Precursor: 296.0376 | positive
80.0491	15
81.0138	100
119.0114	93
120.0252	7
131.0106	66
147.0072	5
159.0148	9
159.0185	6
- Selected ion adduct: [M+H-H2O]+
- Proposed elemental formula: C11H11F4NO3S
- Annotated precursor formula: C11H10F4NO2S+
- RDBE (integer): 5
- Proposed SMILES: O=S(=O)(c1cc(F)c(F)cc1F)N1CC(F)CC1CO
- Which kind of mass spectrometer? Bruker timsTOF Pro 2
- Collision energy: 60 eV
- CCS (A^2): 150.2
